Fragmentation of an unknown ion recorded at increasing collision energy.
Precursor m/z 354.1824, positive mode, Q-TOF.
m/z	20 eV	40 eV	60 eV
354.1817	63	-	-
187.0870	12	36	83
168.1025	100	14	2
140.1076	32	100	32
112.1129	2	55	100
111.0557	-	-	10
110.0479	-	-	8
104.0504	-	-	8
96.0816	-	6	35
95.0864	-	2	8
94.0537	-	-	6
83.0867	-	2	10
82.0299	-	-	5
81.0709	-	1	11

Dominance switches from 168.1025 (C9H14NO2+) to 112.1129 (C7H14N+) across the collision energy range.
{"adduct": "[M+H]+", "fragments": "187.0870 C11H11N2O+; 168.1025 C9H14NO2+; 140.1076 C8H14NO+; 112.1129 C7H14N+; 111.0557 C5H7N2O+; 96.0816 C6H10N+; 81.0709 C6H9+", "formula": "C20H23N3O3", "smiles": "O=C(CN1CCCCCCC1=O)Nc1cnccc1Oc1ccccc1", "name": "2-(2-oxoazocan-1-yl)-N-(4-phenoxypyridin-3-yl)acetamide"}
